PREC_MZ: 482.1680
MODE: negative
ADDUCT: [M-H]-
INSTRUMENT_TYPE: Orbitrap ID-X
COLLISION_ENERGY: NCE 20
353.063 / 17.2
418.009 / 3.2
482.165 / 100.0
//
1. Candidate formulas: C26H30ClN3O2S (+1.1 ppm), C14H33ClF2N7O3PS (-1.5 ppm), C30H27FNO2P (-2.2 ppm), C18H35Cl2N7S2 (-4.1 ppm), C19H33Cl2FN5O2P (+4.1 ppm); 146 CHNOPSFCl formulas within 5 ppm
2. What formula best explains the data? C26H30ClN3O2S
3. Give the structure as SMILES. c1(C(c2ccc(Cl)cc2)N2CCN(CCO)CC2)cc(CC)sc1NC(=O)c1ccccc1
